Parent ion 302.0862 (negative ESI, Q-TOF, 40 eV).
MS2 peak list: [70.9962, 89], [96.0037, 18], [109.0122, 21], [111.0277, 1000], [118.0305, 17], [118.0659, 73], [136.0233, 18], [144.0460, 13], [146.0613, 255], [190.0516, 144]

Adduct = [M-H]-
Formula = C16H17NO3S
Smiles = Cc1cc(C)c(C(=O)Nc2cccc(CCC(=O)O)c2)s1
Name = 3-[3-(3,5-dimethylthiophene-2-amido)phenyl]propanoic acid
